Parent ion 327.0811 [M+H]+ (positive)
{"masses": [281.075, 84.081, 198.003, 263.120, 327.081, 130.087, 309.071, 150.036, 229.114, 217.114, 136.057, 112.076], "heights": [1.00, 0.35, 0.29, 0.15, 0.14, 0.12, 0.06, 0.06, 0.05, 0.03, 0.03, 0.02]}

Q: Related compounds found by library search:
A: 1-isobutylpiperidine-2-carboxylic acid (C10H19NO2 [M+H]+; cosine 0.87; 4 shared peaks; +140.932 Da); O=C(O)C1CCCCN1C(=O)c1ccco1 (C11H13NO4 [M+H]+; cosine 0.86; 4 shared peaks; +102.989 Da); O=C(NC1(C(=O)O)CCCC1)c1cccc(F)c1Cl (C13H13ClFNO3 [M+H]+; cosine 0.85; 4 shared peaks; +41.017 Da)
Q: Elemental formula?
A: C14H15FN2O4S
Q: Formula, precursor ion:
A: C14H16FN2O4S+
Q: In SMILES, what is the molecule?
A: CC1(C(=O)O)CCN(S(=O)(=O)c2c[nH]c3cccc(F)c23)C1
Q: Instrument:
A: Bruker timsTOF Pro 2
Q: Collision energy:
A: 20 eV
Q: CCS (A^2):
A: 166.1
